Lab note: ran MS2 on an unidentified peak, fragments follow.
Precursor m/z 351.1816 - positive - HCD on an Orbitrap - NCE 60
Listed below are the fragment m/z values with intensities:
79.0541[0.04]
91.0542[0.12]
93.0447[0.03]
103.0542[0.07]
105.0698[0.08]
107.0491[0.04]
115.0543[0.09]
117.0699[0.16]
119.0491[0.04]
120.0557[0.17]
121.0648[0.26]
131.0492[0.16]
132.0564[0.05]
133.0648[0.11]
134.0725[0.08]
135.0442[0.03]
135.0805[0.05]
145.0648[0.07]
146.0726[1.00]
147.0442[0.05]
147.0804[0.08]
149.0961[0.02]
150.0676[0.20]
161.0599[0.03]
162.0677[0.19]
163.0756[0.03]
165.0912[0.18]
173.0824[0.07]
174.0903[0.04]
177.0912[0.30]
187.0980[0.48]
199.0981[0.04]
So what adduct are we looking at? [M+H]+
Which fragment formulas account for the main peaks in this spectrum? 187.0980 C10H11N4+, 177.0912 C11H13O2+, 146.0726 C10H10O+
What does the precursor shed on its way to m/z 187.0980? C10H12O2
Which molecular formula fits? C20H22N4O2
IHD? 12
What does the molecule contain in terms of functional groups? methoxy, aniline nitrogen, benzene ring, pyrazole
Can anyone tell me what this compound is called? 2-{2-cyclopropylpyrazolo[1,5-a]pyrazin-4-yl}-6,7-dimethoxy-1,2,3,4-tetrahydroisoquinoline
Connectivity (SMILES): COc1cc2c(cc1OC)CN(c1nccn3nc(C4CC4)cc13)CC2
